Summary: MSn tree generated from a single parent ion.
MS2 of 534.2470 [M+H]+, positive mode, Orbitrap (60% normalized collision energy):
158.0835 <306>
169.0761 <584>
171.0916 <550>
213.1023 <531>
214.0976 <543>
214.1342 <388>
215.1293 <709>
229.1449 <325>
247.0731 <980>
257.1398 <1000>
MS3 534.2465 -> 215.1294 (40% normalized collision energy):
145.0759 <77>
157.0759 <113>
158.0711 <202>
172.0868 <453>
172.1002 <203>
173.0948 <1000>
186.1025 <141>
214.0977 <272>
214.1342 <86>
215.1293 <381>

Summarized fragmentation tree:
C30H31F3N5O+ -(C18H16F3NO)-> C12H15N4+
FORMULA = C30H30F3N5O
SMILES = CNC(=O)CCc1cc(-c2ccc(-c3ccc(C(F)(F)F)cc3)cc2)nn1-c1ccc(N2CCNCC2)cc1
NAME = ILK-IN-2
